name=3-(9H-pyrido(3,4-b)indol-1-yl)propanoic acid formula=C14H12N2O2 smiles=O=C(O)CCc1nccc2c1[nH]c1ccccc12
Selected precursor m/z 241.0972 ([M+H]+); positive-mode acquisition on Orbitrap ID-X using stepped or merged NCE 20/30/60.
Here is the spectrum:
115.054|5 140.050|2 154.065|26 167.060|5 [C11H7N2+] 181.076|48 [C12H9N2+] 185.071|2 195.092|37 [C13H11N2+] 223.087|100 [C14H11N2O+] 241.097|76 [C14H13N2O2+]
